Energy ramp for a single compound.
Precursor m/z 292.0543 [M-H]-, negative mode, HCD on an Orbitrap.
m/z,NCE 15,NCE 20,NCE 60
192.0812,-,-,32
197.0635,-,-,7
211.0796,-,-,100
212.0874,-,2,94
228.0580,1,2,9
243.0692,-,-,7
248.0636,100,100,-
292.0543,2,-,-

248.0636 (C14H12ClFN-) is most intense at low collision energy but is overtaken by 211.0796 (C14H10FN-) at high collision energy.
{"formula": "C15H13ClFNO2", "class": "Benzenoids > Benzene and substituted derivatives > Toluenes", "name": "Lumiracoxib", "smiles": "c1(C)ccc(Nc2c(F)cccc2Cl)c(CC(=O)O)c1"}
